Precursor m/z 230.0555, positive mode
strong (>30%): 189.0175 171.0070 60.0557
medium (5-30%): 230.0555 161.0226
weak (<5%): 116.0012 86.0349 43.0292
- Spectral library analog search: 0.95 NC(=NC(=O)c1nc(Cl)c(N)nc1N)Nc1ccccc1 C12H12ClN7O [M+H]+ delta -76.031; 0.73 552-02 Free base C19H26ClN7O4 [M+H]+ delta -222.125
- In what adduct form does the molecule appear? [M+H]+
- What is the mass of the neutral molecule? 229.0479
- Assigned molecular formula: C6H8ClN7O
- Top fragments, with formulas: 171.0070 C5H4ClN4O+; 86.0349 C2H4N3O+; 60.0557 CH6N3+
- Structural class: Pyrazines
- Translate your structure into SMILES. NC(N)=NC(=O)c1nc(Cl)c(N)nc1N
- Which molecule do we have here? Amiloride
- Which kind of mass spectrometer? Orbitrap ID-X
- CE: NCE 30%
